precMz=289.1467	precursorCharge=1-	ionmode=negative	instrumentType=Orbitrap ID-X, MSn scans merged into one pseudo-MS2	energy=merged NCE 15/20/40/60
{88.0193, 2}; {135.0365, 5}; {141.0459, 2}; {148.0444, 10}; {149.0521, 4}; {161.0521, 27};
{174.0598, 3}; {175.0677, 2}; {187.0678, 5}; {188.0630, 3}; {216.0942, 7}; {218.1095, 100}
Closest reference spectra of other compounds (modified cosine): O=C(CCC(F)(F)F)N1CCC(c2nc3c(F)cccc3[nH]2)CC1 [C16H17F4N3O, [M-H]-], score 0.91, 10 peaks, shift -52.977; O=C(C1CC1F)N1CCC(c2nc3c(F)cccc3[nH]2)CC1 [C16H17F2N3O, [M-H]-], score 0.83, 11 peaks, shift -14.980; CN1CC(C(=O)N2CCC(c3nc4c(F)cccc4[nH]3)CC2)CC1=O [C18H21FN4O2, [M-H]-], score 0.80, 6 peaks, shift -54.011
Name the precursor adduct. [M-H]-
Formula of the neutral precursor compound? C15H19FN4O
Top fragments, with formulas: 218.1095 C12H13FN3-, 161.0521 C9H6FN2-, 148.0444 C8H5FN2-
Precursor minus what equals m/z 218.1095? C3H5NO
Please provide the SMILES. N(CC)C(=O)N1CCC(c2nc3c(F)cccc3[nH]2)CC1
